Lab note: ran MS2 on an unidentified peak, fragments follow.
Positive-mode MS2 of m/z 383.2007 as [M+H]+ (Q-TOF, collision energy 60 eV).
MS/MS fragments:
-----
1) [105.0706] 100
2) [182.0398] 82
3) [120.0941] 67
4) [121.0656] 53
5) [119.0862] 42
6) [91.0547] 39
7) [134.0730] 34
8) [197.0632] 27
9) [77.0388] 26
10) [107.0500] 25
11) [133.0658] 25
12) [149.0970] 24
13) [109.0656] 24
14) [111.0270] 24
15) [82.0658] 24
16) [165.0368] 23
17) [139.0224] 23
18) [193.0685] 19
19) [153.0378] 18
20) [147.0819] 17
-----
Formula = C19H30N2O4S
Groups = amide, sulfonamide, benzene ring, piperidine
Smiles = CCCOc1cc(C)c(C(C)C)cc1S(=O)(=O)N1CCC(C(N)=O)CC1
